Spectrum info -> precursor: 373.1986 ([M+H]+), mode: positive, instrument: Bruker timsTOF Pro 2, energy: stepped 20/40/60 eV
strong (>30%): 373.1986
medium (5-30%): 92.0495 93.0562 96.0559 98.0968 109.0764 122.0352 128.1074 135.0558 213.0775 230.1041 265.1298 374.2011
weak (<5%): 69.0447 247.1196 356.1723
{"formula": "C18H24N6O3", "name": "3-{1-[2-(2,6-dimethylmorpholin-4-yl)-2-oxoethyl]-1H-pyrazol-4-yl}-1-[(pyridin-3-yl)methyl]urea", "smiles": "CC1CN(C(=O)Cn2cc(NC(=O)NCc3cccnc3)cn2)CC(C)O1"}
